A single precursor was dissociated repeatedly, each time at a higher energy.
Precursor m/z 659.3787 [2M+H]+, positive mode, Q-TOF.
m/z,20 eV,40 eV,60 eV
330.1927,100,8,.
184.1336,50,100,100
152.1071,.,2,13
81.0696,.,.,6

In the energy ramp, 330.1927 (C17H24N5O2+) starts as the base peak and 184.1336 (C10H18NO2+) ends as it.
1. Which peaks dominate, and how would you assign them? 330.1927 C17H24N5O2+, 184.1336 C10H18NO2+, 152.1071 C9H14NO+
2. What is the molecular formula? C17H23N5O2
3. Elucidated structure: COC(=O)C1CCC(NC(C)c2nnnn2-c2ccccc2)CC1
